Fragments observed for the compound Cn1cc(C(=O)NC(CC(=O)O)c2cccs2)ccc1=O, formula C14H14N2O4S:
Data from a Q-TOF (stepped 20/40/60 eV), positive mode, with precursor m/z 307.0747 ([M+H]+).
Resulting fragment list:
Abundant [> 30 %]: 153.0663 [C7H9N2O2+], 307.0751 [C14H15N2O4S+]
Less abundant [5–30 %]: 108.0448 [C6H6NO+], 110.0603 [C6H8NO+], 247.0538 [C12H11N2O2S+], 113.0059, 136.0397 [C7H6NO2+]
Low abundance [≤ 5 %]: 179.0815 [C9H11N2O2+], 85.0112 [C4H5S+], 122.0242 [C6H4NO2+], 80.0501 [C5H6N+], 78.0342 [C5H4N+], 92.0501 [C6H6N+]
CCS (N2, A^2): 175.0
